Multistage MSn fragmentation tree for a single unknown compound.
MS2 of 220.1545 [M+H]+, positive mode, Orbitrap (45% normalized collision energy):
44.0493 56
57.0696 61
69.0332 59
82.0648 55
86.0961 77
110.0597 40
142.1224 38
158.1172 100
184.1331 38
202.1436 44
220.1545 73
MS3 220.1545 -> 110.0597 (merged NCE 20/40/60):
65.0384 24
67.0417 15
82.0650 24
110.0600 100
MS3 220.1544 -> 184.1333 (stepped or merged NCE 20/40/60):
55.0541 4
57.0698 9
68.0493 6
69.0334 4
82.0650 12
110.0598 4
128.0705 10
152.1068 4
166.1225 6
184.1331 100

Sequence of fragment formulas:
C10H22NO4+ -(C4H14O3)-> C6H8NO+
C10H22NO4+ -(H4O2)-> C10H18NO2+
Formula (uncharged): C10H21NO4
Name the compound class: Organoheterocyclic compounds / Piperidines
Give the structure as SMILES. OC1CN(CCCC)C(CO)C(O)C1O
Which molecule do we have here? Miglustat
